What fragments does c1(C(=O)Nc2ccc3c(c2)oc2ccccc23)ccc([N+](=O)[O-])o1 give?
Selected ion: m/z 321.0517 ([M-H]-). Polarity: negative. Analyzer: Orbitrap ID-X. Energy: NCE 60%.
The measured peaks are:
tall [30-100%]: m/z 65.0028 [C4HO-]	45.9930 [NO2-]
medium [5-30%]: m/z 182.0608 [C12H8NO-]
short [0-5%]: m/z 112.0037 [C4H2NO3-]	41.9981 [CNO-]
